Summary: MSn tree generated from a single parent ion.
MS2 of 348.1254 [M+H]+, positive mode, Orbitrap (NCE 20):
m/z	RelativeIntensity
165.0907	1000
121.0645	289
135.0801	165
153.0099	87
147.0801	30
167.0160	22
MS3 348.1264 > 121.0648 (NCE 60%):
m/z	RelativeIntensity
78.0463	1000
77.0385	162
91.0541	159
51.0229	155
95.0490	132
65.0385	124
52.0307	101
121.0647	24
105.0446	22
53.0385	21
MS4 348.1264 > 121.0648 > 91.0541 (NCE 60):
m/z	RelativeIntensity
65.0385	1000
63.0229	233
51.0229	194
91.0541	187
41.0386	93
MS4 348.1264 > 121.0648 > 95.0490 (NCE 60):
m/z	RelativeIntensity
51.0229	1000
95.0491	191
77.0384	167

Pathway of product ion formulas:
C18H22NO4S+ -(C10H13NO3S)-> C8H9O+ -(CH2O)-> C7H7+
C18H22NO4S+ -(C10H13NO3S)-> C8H9O+ -(C2H2)-> C6H7O+
1. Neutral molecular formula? C18H21NO4S
2. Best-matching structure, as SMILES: c12sc(C(=O)NC(CCO)c3ccc(OC)cc3)cc1COCC2
3. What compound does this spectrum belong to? N-[3-hydroxy-1-(4-methoxyphenyl)propyl]-4H,6H,7H-thieno[3,2-c]pyran-2-carboxamide
